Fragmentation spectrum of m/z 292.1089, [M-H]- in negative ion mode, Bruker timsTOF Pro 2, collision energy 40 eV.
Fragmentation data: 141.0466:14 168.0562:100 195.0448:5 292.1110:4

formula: C17H15N3O2
smiles: N#Cc1cc(NC(=O)C2CC3CCC2O3)nc2ccccc12
